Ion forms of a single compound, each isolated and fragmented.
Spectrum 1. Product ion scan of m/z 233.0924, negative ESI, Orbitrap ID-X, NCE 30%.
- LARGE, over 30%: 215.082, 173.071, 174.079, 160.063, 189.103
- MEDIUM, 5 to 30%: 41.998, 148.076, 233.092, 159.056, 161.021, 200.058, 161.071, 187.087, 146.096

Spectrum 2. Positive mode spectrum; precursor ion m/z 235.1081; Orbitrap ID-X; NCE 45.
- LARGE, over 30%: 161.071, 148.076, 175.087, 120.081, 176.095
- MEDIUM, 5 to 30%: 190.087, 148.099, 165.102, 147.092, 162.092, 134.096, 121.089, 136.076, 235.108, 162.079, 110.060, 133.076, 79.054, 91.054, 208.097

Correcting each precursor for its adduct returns 234.0997 from 233.0924 as [M-H]-; 234.1008 from 235.1081 as [M+H]+.
{"formula": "C12H14N2O3", "fragments": "from the [M+H]+ precursor, 176.095 C10H12N2O+; 175.087 C10H11N2O+; 161.071 C9H9N2O+; 148.099 C9H12N2+; 147.092 C9H11N2+", "smiles": "Cc1nc2onc(C)c2c(C)c1CCC(=O)O"}
